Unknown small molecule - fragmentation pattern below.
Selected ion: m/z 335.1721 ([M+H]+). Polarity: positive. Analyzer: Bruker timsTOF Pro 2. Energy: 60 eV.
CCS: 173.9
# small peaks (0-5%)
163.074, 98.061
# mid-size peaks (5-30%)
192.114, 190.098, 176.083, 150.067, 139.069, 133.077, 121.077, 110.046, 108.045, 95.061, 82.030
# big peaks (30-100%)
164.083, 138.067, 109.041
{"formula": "C16H22N4O4", "smiles": "COc1ccnc(N2CCC(C(=O)N3CCC(C(=O)O)C3)CC2)n1"}
